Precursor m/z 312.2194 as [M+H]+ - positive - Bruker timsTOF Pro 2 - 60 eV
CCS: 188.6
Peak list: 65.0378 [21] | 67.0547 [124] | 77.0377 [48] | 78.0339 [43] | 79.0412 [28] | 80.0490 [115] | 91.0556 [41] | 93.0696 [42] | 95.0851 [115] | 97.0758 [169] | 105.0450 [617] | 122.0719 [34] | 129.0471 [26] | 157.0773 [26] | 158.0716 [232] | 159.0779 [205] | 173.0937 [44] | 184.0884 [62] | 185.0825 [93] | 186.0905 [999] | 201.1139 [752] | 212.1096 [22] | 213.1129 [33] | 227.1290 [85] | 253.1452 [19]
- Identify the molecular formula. C18H25N5
- Elucidated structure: c1cnccc1-c1nc(CC)cc(NC2CCC(CN)CC2)n1
